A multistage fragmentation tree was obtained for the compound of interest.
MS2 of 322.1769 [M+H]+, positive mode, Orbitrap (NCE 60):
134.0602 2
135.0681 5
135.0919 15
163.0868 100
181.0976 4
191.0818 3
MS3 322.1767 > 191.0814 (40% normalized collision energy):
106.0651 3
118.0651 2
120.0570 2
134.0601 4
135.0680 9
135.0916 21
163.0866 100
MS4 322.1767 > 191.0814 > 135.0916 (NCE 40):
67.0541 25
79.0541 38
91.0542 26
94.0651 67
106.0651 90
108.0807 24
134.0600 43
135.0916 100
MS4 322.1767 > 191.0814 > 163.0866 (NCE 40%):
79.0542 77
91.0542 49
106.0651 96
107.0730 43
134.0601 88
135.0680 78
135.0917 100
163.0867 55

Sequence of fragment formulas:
C16H24N3O4+ -(C6H13NO2)-> C10H11N2O2+ -(C2O2)-> C8H11N2+
C16H24N3O4+ -(C6H13NO2)-> C10H11N2O2+ -(CO)-> C9H11N2O+
What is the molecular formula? C16H23N3O4
Molecular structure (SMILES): CCC(C)C(NC(=O)Cn1nc2c(cc1=O)CCCC2)C(=O)O
